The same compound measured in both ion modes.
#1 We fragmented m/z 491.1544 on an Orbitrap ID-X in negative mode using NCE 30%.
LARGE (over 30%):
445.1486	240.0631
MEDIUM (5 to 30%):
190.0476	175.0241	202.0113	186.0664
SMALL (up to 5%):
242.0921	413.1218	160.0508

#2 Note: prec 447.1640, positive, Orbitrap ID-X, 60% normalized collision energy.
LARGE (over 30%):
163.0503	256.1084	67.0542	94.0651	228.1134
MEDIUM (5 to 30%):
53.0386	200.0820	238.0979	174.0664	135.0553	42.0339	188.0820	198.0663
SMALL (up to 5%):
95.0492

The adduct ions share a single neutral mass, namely 446.1562 from 491.1544 as [M+HCOO]-; 446.1567 from 447.1640 as [M+H]+.
formula	C22H21F3N4O3
fragments	from the [M+HCOO]- precursor, 445.1486 C22H20F3N4O3-; 186.0664 C10H8N3O-
smiles	c1cc(N2CCCC(C(=O)Nc3cc(C(F)(F)F)ccc3OC)C2)nnc1-c1ccco1
